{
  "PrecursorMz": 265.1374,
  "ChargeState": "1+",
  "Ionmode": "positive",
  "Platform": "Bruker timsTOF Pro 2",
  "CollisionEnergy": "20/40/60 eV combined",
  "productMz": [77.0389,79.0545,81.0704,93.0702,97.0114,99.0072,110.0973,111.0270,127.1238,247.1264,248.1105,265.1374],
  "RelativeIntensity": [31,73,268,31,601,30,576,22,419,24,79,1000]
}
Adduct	[M+H]+
Neutral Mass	264.1296
Precursor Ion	C14H21N2OS+
Neutral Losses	H3N (ammonia) to 248.1105
Formula	C14H20N2OS
Groups	amide, primary amine, pyrrolidine, thiophene
Smiles	NC1CCC2CN(C(=O)CCc3cccs3)CC12
